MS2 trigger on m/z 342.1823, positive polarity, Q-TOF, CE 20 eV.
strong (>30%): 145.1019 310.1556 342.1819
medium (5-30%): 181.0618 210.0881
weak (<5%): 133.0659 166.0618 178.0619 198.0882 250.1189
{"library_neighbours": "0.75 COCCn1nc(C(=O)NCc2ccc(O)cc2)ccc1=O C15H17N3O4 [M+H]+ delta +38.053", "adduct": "[M+H]+", "neutral_mass": "341.1739", "candidate_formulas": "C16H24FN3O4 (-0.2 ppm), C18H28ClNO3 (-2.2 ppm), C19H23N3O3 (+3.2 ppm), C14H24ClN7O (+5.7 ppm), C9H27N9OS2 (-8.7 ppm); 40 CHNOPSFCl formulas within 10 ppm", "formula": "C19H23N3O3", "rdbe": "10", "groups": "amide; methoxy; benzene ring; pyrrolidine", "smiles": "COCCn1nc(C(=O)N2CCCC2c2cccc(C)c2)ccc1=O"}
